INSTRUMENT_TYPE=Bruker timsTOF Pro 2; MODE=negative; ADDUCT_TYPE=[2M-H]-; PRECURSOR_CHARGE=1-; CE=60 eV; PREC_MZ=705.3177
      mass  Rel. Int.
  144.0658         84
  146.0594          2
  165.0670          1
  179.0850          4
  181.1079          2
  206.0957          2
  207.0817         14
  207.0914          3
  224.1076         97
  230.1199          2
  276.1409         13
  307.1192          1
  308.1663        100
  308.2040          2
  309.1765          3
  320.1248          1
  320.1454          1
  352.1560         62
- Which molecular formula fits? C21H23NO4
- Key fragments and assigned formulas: 352.1560 C21H22NO4-; 308.1663 C20H22NO2-; 276.1409 C19H18NO-; 224.1076 C15H14NO-; 207.0817 C15H11O-; 179.0850 C14H11-; 144.0658 C6H10NO3-
- SMILES: COC1(C(=O)O)CCN(C(=O)CC(c2ccccc2)c2ccccc2)C1
- Chemical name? 1-(3,3-diphenylpropanoyl)-3-methoxypyrrolidine-3-carboxylic acid
